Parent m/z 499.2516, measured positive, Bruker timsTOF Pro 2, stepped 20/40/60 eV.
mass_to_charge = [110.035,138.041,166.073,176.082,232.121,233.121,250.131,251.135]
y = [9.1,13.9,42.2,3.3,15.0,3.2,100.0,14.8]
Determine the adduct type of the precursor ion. [2M+H]+. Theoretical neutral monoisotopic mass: 249.1226. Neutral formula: C11H15N5O2. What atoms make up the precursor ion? C22H31N10O4+. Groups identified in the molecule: alcohol; pyrimidine. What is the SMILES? CCn1nnc2c(=O)n(CC3(O)CCC3)cnc21.
